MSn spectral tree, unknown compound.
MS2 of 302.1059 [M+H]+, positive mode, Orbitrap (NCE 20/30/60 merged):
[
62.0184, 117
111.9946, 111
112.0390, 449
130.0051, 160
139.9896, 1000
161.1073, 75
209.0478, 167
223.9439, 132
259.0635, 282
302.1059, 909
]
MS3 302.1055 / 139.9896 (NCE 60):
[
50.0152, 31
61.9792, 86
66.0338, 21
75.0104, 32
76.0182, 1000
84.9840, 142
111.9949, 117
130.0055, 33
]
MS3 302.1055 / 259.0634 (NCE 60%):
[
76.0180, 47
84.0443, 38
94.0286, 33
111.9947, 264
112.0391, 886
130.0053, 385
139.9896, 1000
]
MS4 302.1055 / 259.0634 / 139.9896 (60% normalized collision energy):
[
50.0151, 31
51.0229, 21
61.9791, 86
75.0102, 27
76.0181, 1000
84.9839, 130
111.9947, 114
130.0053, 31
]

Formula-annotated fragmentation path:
C16H17ClN3O+, minus C10H14N2 gives C6H3ClNO+
C16H17ClN3O+, minus C2H5N gives C14H12ClN2O+, minus C8H9N gives C6H3ClNO+
{"formula": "C16H16ClN3O", "name": "1-(2-CHLORONICOTINOYL)-4-PHENYLPIPERAZINE", "smiles": "O=C(c1cccnc1Cl)N1CCN(c2ccccc2)CC1"}
